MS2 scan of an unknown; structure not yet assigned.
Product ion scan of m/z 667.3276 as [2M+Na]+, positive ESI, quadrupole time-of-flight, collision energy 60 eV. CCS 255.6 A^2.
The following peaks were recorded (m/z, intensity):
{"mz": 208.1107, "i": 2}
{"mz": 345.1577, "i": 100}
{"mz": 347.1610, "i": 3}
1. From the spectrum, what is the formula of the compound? C20H22N2O2
2. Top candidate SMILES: CCc1ccccc1NC(=O)C1CCCN1C(=O)c1ccccc1
